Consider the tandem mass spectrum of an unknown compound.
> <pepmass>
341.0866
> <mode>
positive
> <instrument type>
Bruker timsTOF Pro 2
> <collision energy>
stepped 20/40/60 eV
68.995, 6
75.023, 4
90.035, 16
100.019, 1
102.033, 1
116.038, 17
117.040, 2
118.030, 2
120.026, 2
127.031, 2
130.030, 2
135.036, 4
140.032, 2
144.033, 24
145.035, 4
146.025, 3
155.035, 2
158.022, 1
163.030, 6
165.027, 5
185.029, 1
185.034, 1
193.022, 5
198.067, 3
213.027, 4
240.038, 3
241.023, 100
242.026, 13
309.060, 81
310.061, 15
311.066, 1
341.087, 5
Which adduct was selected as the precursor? [M+H]+. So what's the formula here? C14H11F3N4O3. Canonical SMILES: COC(C)c1noc(-c2ccc(-c3noc(C(F)(F)F)n3)cc2)n1.
